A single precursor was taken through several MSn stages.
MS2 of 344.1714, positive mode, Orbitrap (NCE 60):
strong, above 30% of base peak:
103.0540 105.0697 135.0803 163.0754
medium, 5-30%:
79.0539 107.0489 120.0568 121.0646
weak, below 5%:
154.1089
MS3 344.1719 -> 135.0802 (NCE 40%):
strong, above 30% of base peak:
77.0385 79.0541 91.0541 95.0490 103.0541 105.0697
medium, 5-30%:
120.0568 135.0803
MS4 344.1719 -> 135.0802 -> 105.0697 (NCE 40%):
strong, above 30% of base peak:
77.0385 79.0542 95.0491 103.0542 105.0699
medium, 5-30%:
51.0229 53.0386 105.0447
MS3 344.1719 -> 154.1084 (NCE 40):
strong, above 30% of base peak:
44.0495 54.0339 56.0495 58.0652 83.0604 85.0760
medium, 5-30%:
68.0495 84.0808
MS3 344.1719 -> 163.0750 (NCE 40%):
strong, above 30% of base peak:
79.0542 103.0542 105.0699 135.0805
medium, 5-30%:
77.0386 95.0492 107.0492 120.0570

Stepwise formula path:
C17H22N5O3+ -(C8H11N5O2)-> C9H11O+ -(CH2O)-> C8H9+
C17H22N5O3+ -(C11H10O3)-> C6H12N5+
C17H22N5O3+ -(C7H11N5O)-> C10H11O2+
- State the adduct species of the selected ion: [M+H]+
- Which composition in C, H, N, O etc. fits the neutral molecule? C17H21N5O3
- Molecular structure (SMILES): COc1ccc2c(c1)C(n1cc(CN3CCNC(=O)C3)nn1)CCO2
